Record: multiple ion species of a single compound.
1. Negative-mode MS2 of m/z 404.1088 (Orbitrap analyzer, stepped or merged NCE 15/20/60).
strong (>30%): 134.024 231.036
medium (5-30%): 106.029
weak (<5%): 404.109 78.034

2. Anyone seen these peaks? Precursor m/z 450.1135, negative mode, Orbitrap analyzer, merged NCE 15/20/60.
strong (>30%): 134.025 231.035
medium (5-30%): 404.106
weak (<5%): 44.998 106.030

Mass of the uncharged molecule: 405.1161 from 404.1088 as [M-H]-; 405.1153 from 450.1135 as [M+HCOO]-.
1. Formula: C22H19N3O3S
2. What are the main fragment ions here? from the [M+HCOO]- precursor, 404.106 C22H18N3O3S-; 134.025 C7H4NO2-; 106.030 C6H4NO-
3. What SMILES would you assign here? Cc1ccccc1-c1nnc(COc2ccc(NC(=O)Cc3cccs3)cc2)o1
4. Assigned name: N-(4-{[5-(2-METHYLPHENYL)-1,3,4-OXADIAZOL-2-YL]METHOXY}PHENYL)-2-(THIOPHEN-2-YL)ACETAMIDE
